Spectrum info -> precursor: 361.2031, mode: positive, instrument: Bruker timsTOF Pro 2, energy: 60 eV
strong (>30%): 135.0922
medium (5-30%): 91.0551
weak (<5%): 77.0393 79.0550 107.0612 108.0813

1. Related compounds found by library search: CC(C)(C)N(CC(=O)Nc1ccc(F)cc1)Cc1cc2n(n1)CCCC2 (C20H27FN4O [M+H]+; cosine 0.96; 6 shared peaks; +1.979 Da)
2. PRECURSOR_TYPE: [M+H]+
3. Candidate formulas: C22H24N4O (+2.3 ppm), C10H28N6O8 (-2.9 ppm), C16H26F2N4O3 (-4.1 ppm), C11H26F2N6O5 (+7.1 ppm); 49 CHNOPSFCl formulas within 10 ppm
4. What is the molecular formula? C22H24N4O
5. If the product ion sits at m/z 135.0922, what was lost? C14H14N2O
6. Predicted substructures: amide, secondary amine, benzene ring, pyrazole
7. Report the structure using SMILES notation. O=C(Nc1ccccc1)C(NCc1cc2n(n1)CCCC2)c1ccccc1
